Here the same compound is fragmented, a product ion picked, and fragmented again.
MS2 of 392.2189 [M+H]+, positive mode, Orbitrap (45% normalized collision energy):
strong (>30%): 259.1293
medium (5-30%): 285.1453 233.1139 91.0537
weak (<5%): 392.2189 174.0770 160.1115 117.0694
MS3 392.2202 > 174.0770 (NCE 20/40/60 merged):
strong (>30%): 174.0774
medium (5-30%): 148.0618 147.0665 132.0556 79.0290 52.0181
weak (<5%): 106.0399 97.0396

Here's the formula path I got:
C21H26N7O+ -(C13H18N2O)-> C8H8N5+
{"formula": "C21H25N7O", "smiles": "c1ccc(CN2CCN(c3nc(N4CCOCC4)c4nccnc4n3)CC2)cc1"}
